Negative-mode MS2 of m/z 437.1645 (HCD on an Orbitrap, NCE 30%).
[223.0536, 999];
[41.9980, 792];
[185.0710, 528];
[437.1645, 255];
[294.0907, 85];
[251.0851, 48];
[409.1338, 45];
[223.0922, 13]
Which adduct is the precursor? [M-H]-. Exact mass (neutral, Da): 438.1726. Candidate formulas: C14H30Cl2F2N6O3 (-1.5 ppm), C20H32F2O4S2 (+1.8 ppm), C23H26N4O3S (-1.8 ppm), C13H27ClF4N8S (+3.1 ppm); 101 CHNOPSFCl formulas within 5 ppm. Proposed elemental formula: C23H26N4O3S. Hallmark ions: 41.9980 = cyanate. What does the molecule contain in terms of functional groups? amide; sulfonamide; benzene ring; indole. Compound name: 5-(DIMETHYLSULFAMOYL)-1-ETHYL-N-[2-(1H-INDOL-3-YL)ETHYL]-1H-INDOLE-2-CARBOXAMIDE. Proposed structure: CN(C)S(=O)(=O)c1ccc2c(c1)cc(C(=O)NCCc1c[nH]c3ccccc13)n2CC.
